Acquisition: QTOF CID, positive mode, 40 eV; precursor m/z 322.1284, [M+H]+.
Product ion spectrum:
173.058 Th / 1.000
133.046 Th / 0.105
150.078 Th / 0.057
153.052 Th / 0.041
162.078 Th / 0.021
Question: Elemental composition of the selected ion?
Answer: C15H15F3N5+
Question: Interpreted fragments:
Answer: 173.058 C9H8F3+; 153.052 C9H7F2+; 150.078 C6H8N5+; 133.046 C9H6F+
Question: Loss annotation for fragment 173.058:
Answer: C6H7N5
Question: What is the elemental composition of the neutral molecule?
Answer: C15H14F3N5
Question: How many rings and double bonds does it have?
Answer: 10
Question: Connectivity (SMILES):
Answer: Cc1cc(C(F)(F)F)ccc1CNc1ncnc2c1ncn2C
